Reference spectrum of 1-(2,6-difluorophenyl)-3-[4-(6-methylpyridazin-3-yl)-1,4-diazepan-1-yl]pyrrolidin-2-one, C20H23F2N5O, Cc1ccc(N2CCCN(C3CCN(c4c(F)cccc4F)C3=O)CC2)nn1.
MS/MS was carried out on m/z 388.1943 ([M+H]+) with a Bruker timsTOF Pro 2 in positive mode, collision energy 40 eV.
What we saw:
#Mass;Abundance;annotation
82.0661;21;C5H8N+
84.0818;25;C5H10N+
122.0721;196;
136.0877;106;
138.1034;49;
142.0470;58;C7H6F2N+
148.0879;48;
150.1034;1000;
176.1190;212;
225.0841;28;C11H11F2N2O+
225.1207;61;C12H15F2N2+
251.0999;69;C13H13F2N2O+
253.1154;95;C13H15F2N2O+
388.1950;70;C20H24F2N5O+
